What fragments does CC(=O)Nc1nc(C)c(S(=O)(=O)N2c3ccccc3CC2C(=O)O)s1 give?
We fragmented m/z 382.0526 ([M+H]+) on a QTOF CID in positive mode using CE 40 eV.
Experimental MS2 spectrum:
strong (>30%): 118.065
medium (5-30%): 114.025 115.033 129.012 156.035 163.063 176.979 178.995
CCS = 182.8
